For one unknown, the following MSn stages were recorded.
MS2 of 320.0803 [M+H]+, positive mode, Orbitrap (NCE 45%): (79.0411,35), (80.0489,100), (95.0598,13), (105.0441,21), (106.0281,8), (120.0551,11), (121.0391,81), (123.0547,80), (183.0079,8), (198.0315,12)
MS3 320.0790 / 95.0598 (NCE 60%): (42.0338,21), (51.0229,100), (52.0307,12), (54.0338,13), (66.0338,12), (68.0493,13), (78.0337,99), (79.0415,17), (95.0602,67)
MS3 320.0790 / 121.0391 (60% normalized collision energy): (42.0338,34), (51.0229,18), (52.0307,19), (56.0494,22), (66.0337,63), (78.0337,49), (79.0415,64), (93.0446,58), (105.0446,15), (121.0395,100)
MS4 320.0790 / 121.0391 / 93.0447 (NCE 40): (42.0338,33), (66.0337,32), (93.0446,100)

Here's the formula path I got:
C15H15ClN3O3+, minus C10H8ClNO3 gives C5H7N2+
C15H15ClN3O3+, minus C9H10ClNO2 gives C6H5N2O+, minus CO gives C5H5N2+
Q: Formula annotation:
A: C15H14ClN3O3
Q: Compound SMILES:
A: COc1cc(Cl)c(C=NNC(=O)c2ccncc2)cc1OC
